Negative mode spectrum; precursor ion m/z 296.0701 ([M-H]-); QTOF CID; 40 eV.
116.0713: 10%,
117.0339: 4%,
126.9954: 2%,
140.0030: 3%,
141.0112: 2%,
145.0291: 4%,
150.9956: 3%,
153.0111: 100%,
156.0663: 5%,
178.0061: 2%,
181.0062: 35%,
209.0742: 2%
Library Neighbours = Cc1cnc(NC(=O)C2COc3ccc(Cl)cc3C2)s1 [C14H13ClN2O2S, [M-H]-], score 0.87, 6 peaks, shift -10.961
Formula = C14H16ClNO4
Name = (2S)-2-[(5-chloro-2,3-dihydro-1-benzofuran-2-yl)formamido]-3-methylbutanoic acid
Smiles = CC(C)C(NC(=O)C1Cc2cc(Cl)ccc2O1)C(=O)O
